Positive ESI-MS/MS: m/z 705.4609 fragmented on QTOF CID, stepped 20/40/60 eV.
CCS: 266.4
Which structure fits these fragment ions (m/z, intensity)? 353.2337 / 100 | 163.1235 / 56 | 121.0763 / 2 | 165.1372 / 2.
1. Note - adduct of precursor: [2M+H]+
2. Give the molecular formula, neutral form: C21H28N4O
3. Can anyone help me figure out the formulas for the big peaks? 353.2337 C21H29N4O+; 163.1235 C10H15N2+
4. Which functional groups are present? lactam, tertiary amine, benzene ring, pyridine
5. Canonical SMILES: CC(C)N(C)c1ccc(CN2CCNC(=O)CC2c2ccccc2)cn1
